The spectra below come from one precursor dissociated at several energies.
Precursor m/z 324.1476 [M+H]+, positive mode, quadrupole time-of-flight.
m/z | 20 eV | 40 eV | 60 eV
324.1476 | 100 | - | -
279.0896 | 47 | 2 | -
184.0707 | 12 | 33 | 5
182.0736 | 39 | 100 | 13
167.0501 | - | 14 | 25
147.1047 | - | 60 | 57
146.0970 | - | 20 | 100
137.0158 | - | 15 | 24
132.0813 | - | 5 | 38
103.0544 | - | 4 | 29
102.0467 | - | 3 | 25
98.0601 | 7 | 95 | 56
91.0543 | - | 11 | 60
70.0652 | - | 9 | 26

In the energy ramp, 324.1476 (C16H23ClN3O2+) starts as the base peak and 146.0970 (C10H12N+) ends as it.
1. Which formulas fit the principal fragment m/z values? 279.0896 C14H16ClN2O2+; 182.0736 C10H13ClN+; 147.1047 C10H13N+; 146.0970 C10H12N+; 137.0158 C8H6Cl+; 132.0813 C9H10N+; 103.0544 C8H7+; 102.0467 C8H6+
2. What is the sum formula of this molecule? C16H22ClN3O2
3. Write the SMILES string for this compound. CN(C)CC(NC(=O)CN1CCCC1=O)c1ccc(Cl)cc1
